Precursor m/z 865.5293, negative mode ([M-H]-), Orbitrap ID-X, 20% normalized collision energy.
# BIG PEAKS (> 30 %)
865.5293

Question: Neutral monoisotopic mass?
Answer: 866.5392
Question: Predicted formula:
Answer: C47H78O14
